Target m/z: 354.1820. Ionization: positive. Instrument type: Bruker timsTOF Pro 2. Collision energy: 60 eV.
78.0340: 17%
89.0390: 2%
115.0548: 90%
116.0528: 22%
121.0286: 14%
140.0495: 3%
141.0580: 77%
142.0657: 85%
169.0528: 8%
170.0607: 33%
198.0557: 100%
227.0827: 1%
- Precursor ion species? [M+H]+
- what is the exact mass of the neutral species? 353.1739
- Top-ranked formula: C20H23N3O3
- Assigned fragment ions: 198.0557 C12H8NO2+; 170.0607 C11H8NO+; 169.0528 C11H7NO+; 142.0657 C10H8N+; 141.0580 C10H7N+; 121.0286 C7H5O2+; 78.0340 C5H4N+
- Neutral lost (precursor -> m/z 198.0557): C8H16N2O
- Which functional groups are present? amide; tertiary amine; benzene ring; pyridine; morpholine; pyrrolidine
- Proposed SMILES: O=C(c1ccc(Oc2cccnc2)cc1)N1CCC(N2CCOCC2)C1
